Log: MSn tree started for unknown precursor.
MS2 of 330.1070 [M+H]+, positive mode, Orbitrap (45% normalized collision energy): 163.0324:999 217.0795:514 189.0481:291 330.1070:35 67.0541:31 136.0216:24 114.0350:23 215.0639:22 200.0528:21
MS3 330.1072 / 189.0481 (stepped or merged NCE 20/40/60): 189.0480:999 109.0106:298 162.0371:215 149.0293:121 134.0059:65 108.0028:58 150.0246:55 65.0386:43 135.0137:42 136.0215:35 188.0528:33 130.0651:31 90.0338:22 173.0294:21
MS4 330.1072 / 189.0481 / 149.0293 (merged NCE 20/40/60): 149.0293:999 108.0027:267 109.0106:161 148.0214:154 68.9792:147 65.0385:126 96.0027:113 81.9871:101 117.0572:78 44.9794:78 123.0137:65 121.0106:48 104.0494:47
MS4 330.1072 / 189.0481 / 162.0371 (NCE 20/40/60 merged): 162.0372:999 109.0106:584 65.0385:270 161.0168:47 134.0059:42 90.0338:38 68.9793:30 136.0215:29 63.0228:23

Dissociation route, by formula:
C17H17FN3OS+, minus C7H8FNO gives C10H9N2S+, minus C2H2N gives C8H7NS+
C17H17FN3OS+, minus C7H8FNO gives C10H9N2S+, minus CHN gives C9H8NS+
Which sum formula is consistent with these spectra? C17H16FN3OS. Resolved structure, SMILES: C1(COc2ccc(F)cn2)CCN(c2nc3ccccc3s2)C1. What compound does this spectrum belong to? 2-(3-{[(5-fluoropyridin-2-yl)oxy]methyl}pyrrolidin-1-yl)-1,3-benzothiazole.
